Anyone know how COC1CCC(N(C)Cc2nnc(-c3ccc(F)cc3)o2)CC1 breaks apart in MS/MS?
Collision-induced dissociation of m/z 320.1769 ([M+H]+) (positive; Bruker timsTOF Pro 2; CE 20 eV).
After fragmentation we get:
|m/z|Intensität|
|---|---|
|156.139|100|
|81.070|10|
|113.097|9|
|111.081|2|
|320.176|2|
